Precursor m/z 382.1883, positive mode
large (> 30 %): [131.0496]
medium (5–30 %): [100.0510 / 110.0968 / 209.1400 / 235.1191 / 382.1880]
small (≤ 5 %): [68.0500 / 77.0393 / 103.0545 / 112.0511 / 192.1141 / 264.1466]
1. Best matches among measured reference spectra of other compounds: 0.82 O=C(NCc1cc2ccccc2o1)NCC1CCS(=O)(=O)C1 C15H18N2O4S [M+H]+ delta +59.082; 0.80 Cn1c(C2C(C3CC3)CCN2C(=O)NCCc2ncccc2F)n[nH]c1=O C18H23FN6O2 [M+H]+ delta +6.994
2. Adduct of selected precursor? [M+H]+
3. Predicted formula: C20H23N5O3
4. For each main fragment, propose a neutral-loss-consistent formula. 209.1400 C10H17N4O+; 131.0496 C9H7O+; 110.0968 C7H12N+
5. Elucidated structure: Cn1c(C2C(C3CC3)CCN2C(=O)NCc2cc3ccccc3o2)n[nH]c1=O
6. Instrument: Bruker timsTOF Pro 2
7. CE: 20/40/60 eV combined
8. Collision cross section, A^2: 192.5
